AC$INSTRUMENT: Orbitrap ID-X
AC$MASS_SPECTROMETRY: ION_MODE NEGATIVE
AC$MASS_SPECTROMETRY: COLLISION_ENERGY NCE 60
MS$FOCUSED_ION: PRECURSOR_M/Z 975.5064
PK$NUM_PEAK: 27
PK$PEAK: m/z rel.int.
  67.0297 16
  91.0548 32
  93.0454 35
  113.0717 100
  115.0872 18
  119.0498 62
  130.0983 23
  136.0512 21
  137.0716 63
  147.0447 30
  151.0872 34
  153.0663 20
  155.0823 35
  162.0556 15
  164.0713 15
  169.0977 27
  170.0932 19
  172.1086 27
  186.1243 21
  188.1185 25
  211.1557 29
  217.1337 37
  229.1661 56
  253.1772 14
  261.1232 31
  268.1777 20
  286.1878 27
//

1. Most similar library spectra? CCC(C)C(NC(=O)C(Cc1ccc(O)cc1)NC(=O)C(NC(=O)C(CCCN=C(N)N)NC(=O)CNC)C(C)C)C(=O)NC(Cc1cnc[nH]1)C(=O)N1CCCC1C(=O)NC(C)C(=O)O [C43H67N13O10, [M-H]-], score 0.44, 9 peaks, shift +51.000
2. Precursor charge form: [M+HCOO]-
3. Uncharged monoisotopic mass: 930.5076
4. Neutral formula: C46H66N12O9
5. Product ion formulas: 261.1232 C14H17N2O3-; 217.1337 C13H17N2O-; 211.1557 C10H19N4O-; 162.0556 C9H8NO2-; 147.0447 C9H7O2-; 119.0498 C8H7O-; 91.0548 C7H7-; 67.0297 C3H3N2-
6. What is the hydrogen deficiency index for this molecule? 20
7. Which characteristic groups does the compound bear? carboxylic acid, amide, phenol, primary amine, guanidine, benzene ring, pyrrolidine
8. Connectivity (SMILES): CCC(C)C(NC(=O)C(Cc1ccc(O)cc1)NC(=O)C(NC(=O)C(N)CCCN=C(N)N)C(C)C)C(=O)NC(Cc1cnc[nH]1)C(=O)N1CCCC1C(=O)NC(Cc1ccccc1)C(=O)O
9. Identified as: Angiotensin iii
